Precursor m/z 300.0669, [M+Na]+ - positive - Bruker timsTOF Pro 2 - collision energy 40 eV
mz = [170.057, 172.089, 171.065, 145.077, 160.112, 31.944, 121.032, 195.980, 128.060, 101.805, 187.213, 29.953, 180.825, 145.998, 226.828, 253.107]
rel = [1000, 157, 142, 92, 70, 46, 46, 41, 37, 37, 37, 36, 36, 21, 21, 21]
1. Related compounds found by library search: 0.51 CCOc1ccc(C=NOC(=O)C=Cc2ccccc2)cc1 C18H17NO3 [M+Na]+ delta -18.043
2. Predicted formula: C14H15NO3S
3. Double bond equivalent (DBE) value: 8
4. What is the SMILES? c1(C)occc1S(=O)CC(=O)Nc1ccc(C)cc1
